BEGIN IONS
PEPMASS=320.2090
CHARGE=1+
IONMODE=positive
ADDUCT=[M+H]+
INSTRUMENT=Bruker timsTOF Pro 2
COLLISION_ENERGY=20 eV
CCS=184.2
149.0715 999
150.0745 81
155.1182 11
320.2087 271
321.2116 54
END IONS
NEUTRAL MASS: 319.2008
CANDIDATE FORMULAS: C14H30N3O3P (-2.4 ppm), C16H25N5O2 (+2.8 ppm), C16H33NOS2 (+4.3 ppm), C15H29NO6 (+7.0 ppm); 12 CHNOPSFCl formulas within 10 ppm
FORMULA: C16H25N5O2
SMILES: CNC(=O)CN1CCC(NC(=O)c2ccc(N(C)C)nc2)CC1
